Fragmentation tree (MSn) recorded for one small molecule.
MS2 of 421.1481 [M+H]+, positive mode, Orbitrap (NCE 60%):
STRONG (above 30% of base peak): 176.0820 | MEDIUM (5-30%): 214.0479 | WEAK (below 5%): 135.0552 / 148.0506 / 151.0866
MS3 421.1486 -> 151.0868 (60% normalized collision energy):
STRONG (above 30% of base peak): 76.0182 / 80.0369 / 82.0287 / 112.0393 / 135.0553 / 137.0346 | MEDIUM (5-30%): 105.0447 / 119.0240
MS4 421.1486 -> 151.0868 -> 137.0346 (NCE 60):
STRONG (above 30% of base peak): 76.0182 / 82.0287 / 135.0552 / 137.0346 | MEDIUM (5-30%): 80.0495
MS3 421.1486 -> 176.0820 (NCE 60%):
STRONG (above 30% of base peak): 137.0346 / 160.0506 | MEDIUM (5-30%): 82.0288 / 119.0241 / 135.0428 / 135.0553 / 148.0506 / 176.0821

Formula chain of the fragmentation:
C20H20F3N4O3+ -(C12H9F3N2O2)-> C8H11N2O+
C20H20F3N4O3+ -(C11H10F3NO2)-> C9H10N3O+
Formula	C20H19F3N4O3
Smiles	COCCN(C)c1ccc(NC(=O)c2nc(-c3ccccc3)oc2C(F)(F)F)cn1
Name	DGAT1-IN-3
